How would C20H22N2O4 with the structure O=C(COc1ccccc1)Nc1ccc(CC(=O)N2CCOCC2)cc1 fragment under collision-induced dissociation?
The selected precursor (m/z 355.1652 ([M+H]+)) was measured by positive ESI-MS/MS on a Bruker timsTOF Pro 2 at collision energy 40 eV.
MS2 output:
#ProductMz,RA (%)
118.066,100
88.076,85
119.073,57
107.050,47
240.102,41
148.076,38
106.065,38
146.060,31
77.039,25
79.055,14
233.129,11
70.066,9
212.107,7
105.070,7
86.060,6
114.055,3
91.054,2
131.050,2
261.124,2
Ion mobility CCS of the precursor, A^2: 197.8
